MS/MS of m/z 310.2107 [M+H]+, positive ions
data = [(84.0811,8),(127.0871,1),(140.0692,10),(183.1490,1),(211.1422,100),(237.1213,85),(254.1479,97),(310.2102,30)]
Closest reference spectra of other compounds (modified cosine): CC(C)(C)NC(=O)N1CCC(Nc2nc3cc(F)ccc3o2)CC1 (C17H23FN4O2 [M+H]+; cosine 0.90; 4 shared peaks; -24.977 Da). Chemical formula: C14H26F3N3O. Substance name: N-tert-butyl-3-{[ethyl(2,2,2-trifluoroethyl)amino]methyl}pyrrolidine-1-carboxamide. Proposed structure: N1(C(=O)NC(C)(C)C)CCC(CN(CC)CC(F)(F)F)C1. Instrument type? Bruker timsTOF Pro 2. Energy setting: 20 eV. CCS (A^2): 165.8.
